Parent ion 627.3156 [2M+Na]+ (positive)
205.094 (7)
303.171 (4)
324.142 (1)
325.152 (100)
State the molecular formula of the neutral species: C17H22N2O3
Main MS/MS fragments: 325.152 C17H22N2NaO3+
Which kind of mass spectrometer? Bruker timsTOF Pro 2
Collision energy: 40 eV
CCS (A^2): 242.0
